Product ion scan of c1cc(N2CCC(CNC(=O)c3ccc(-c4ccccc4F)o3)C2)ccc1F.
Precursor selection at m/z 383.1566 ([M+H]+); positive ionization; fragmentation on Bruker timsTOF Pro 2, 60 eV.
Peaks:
Big peaks, 30-100% at m/z 133.0454 [C9H6F+].
Mid-size peaks, 5-30% at m/z 124.0562 [C7H7FN+] 189.0351 [C11H6FO2+].
Small peaks, 0-5% at m/z 122.0405 [C7H5FN+] 176.0875 [C11H11FN+] 191.0508 [C11H8FO2+].
Ion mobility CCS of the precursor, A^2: 195.1
